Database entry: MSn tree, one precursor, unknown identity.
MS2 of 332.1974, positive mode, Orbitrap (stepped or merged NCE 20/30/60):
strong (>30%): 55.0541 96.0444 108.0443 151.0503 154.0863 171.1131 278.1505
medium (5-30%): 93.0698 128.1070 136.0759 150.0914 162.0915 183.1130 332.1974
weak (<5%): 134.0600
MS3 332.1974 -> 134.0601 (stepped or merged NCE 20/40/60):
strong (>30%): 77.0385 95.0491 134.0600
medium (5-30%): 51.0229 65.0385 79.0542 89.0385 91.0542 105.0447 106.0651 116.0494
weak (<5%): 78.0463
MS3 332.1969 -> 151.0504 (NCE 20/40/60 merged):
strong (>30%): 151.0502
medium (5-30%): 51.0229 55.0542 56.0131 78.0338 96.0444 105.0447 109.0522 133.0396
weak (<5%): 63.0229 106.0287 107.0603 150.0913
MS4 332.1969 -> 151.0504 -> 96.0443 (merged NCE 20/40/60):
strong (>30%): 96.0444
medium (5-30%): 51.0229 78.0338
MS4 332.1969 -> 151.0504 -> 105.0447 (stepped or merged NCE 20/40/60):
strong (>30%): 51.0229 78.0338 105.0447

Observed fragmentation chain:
C18H26N3O3+ -(C10H18N2O2)-> C8H8NO+
C18H26N3O3+ -(C11H19NO)-> C7H7N2O2+ -(C2HNO)-> C5H6NO+
C18H26N3O3+ -(C11H19NO)-> C7H7N2O2+ -(CH2O2)-> C6H5N2+
adduct	[M+H]+
formula	C18H25N3O3
smiles	O=C(NCc1ccc(OCC2CC2)nc1)N1CCC2(CCO2)CC1
